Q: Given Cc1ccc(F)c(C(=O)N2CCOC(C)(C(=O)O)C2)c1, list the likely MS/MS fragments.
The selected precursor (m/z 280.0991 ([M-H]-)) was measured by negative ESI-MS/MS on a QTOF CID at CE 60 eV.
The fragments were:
strong (>30%): 89.040 [C7H5-]
medium (5-30%): 109.040 109.046 [C7H6F-]
weak (<5%): 144.044 [C9H6NO-]
